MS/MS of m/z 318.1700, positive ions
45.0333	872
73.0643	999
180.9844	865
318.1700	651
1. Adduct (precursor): [M+H-H2O]+
2. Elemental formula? C18H25NO5
3. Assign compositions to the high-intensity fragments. 73.0643 C4H9O+; 45.0333 C2H5O+
4. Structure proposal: CCOCCOc1cccc(NC(=O)C2CCCCC2C(=O)O)c1
5. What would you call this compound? 2-{[3-(2-ethoxyethoxy)anilino]carbonyl}cyclohexanecarboxylic acid
6. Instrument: Orbitrap ID-X
7. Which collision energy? NCE 30
